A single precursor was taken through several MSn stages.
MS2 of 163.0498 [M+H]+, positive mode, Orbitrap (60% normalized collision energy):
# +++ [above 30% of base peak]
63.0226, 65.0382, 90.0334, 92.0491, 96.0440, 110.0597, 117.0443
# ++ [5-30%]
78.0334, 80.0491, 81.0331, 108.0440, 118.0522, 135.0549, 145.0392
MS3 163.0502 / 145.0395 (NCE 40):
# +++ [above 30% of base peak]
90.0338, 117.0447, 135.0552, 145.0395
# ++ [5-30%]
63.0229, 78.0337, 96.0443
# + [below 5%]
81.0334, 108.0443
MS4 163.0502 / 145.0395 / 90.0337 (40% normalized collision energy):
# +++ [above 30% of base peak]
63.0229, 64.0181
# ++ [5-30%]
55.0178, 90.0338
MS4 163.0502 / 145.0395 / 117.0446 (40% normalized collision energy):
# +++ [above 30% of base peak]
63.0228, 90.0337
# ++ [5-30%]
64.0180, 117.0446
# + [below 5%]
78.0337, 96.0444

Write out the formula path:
C8H7N2O2+, minus H2O gives C8H5N2O+, minus C2HNO gives C6H4N+
C8H7N2O2+, minus H2O gives C8H5N2O+, minus CO gives C7H5N2+
1. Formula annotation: C8H6N2O2
2. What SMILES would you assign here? c12ccccn1ncc2C(=O)O
3. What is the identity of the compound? Pyrazolo[1,5-a]pyridine-3-carboxylic acid
